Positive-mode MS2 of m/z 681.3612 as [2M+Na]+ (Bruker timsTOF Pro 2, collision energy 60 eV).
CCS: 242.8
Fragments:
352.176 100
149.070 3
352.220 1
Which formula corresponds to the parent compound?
C17H23N5O2
Structure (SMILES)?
CNC(=O)C1(COC)CCCN1Cc1cnn(-c2ccccc2)n1
Record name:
2-(methoxymethyl)-N-methyl-1-[(2-phenyl-2H-1,2,3-triazol-4-yl)methyl]pyrrolidine-2-carboxamide
